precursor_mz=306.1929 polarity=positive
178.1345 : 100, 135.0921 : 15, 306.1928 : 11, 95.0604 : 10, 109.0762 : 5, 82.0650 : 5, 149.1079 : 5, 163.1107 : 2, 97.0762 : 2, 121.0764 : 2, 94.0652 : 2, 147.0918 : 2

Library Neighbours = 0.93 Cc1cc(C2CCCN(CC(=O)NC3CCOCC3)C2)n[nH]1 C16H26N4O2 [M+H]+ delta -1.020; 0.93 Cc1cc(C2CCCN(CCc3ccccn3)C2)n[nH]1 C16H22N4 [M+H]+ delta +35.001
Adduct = [M+H]+
Candidate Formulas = C15H23N5O2 (+1.5 ppm), C15H31NOS2 (+3.0 ppm), C10H24ClN9 (+4.3 ppm); 10 CHNOPSFCl formulas within 10 ppm
Formula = C15H23N5O2
Fragments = 178.1345 C10H16N3+; 135.0921 C8H11N2+; 109.0762 C6H9N2+; 95.0604 C5H7N2+; 82.0650 C5H8N+
Smiles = COCCc1noc(CN2CCCC(c3cc(C)[nH]n3)C2)n1
Instrument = Bruker timsTOF Pro 2
Collision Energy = stepped 20/40/60 eV
Ccs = 167.1
